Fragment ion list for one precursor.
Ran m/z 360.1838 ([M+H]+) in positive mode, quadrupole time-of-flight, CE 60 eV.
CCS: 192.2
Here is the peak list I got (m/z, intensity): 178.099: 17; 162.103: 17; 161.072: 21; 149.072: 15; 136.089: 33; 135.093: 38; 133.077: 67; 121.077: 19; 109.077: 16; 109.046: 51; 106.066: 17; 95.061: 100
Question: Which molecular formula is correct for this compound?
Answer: C18H22FN5O2
Question: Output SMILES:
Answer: Cn1cc(C2CN(CC(=O)NCc3ccccc3F)CC2C(N)=O)cn1
